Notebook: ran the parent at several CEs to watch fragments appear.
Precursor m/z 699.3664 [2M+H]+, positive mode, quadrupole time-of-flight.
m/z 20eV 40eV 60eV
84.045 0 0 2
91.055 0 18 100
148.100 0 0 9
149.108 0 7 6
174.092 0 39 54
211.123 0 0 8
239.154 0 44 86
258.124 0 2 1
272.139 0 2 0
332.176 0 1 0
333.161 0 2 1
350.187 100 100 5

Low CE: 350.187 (C21H24N3O2+) most intense. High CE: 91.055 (C7H7+) most intense.
1. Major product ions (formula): 350.187 C21H24N3O2+; 239.154 C16H19N2+; 174.092 C11H12NO+; 91.055 C7H7+
2. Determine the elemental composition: C21H23N3O2
3. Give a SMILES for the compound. O=C1CCC(C(=O)N2CCCN(Cc3ccccc3)c3ccccc32)N1
4. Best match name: (5R)-5-(5-benzyl-2,3,4,5-tetrahydro-1H-1,5-benzodiazepine-1-carbonyl)pyrrolidin-2-one
